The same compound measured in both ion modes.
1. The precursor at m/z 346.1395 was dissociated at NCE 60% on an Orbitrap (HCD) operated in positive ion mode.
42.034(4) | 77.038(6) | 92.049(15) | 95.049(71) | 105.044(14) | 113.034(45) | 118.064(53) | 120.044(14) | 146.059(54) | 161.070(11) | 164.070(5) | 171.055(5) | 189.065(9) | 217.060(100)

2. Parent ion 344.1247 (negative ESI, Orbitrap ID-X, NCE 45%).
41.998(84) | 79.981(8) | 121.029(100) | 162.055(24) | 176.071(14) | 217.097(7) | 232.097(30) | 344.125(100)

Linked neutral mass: 345.1322 from 346.1395 as [M+H]+, 345.1320 from 344.1247 as [M-H]-
Molecular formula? C17H19N3O5. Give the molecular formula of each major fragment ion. from the [M+H]+ precursor, 217.060 C11H9N2O3+; 146.059 C9H8NO+; 118.064 C8H8N+; 113.034 C4H5N2O2+; 95.049 C6H7O+. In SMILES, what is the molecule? CC1(c2cccc(C(=O)N3CC4COCC(C3)O4)c2)NC(=O)NC1=O.
